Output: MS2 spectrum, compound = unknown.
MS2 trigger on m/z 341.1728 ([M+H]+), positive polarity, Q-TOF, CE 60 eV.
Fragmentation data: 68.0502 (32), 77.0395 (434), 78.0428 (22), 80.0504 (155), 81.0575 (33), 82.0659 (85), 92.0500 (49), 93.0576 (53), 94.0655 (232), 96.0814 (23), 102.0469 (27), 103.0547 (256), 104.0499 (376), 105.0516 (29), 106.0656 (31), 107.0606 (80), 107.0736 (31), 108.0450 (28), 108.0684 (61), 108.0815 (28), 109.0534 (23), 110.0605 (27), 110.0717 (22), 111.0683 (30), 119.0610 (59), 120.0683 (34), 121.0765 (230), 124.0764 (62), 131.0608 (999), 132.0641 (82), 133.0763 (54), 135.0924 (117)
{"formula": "C17H20N6O2", "groups": "amide; methoxy; benzene ring; pyrrolidine; pyrazole", "smiles": "n1nn(C)cc1C1CN(C(=O)Cn2cc3ccccc3n2)CC1OC"}
